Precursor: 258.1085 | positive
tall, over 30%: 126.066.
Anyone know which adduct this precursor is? [M+H]+. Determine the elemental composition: C10H15N3O5. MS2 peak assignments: 126.066 C5H8N3O+. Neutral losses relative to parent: C5H8O4 (an anhydropentose) to 126.066. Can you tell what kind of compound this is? Pyrimidine nucleosides. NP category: Carbohydrates > Nucleosides > Pyrimidine nucleos(t)ides. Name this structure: 3-Methylcytidine. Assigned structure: Cn1c(=N)ccn(C2OC(CO)C(O)C2O)c1=O. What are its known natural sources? Geodia barretti. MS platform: Orbitrap ID-X. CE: NCE 20.
